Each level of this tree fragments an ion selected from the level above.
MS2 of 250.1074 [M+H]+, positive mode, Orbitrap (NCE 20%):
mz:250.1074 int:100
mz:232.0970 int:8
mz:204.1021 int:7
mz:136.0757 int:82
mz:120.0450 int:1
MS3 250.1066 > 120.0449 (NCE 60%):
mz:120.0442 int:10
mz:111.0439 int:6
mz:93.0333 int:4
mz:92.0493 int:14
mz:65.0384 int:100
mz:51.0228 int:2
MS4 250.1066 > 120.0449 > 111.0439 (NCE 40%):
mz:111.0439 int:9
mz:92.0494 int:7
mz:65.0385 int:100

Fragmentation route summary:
C13H16NO4+ -(C6H10O3)-> C7H6NO+
Molecular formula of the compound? C13H15NO4. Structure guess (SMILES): C1CC(=O)N(c2ccccc2OC)CC1C(=O)O. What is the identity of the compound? 1-(2-methoxyphenyl)-6-oxopiperidine-3-carboxylic acid.
